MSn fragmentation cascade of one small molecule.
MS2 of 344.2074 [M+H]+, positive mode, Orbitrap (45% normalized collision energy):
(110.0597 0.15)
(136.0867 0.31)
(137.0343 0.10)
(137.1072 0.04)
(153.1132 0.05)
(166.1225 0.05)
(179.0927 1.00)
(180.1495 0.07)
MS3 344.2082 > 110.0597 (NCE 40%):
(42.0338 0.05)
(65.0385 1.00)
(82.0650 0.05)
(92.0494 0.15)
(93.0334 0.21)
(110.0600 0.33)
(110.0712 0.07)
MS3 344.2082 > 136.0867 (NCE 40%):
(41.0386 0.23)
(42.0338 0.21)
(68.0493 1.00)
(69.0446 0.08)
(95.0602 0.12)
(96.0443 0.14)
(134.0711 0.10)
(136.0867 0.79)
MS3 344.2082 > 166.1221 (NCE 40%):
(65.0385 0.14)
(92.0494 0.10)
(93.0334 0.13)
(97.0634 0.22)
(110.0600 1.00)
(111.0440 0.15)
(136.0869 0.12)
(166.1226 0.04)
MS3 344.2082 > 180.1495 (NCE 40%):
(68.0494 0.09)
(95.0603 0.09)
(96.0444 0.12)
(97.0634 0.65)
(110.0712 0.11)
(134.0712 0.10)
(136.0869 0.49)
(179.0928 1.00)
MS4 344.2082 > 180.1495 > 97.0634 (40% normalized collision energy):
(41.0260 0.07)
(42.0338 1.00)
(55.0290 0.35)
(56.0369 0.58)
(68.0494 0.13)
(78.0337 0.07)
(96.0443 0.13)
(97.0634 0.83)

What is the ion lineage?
C18H26N5O2+ -(C12H18N4O)-> C6H8NO+
C18H26N5O2+ -(C11H16N2O2)-> C7H10N3+
C18H26N5O2+ -(C8H10N4O)-> C10H16NO+
What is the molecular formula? C18H25N5O2
Resolved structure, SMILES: Cc1nc2n(n1)CC(NC(=O)Nc1cccc(OCC(C)C)c1)CC2
